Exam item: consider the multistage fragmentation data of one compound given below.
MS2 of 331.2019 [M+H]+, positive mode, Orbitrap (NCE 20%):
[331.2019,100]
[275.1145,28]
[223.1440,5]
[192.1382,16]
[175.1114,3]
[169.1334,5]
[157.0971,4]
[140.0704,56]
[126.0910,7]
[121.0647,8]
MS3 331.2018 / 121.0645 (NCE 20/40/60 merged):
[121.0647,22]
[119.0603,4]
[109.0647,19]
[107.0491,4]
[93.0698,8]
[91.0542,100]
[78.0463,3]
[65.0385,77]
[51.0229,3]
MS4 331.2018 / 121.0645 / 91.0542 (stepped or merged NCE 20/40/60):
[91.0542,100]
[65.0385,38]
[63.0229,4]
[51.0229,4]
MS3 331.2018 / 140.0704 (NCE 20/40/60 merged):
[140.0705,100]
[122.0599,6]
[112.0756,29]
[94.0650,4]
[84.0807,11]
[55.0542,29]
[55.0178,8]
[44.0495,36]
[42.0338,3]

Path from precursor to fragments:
C19H27N2O3+, minus C11H18N2O2 gives C8H9O+, minus CH2O gives C7H7+
C19H27N2O3+, minus C12H17NO gives C7H10NO2+
FORMULA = C19H26N2O3
SMILES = COc1ccccc1CC1CCCN1C(=O)C1CCN(C)C(=O)C1
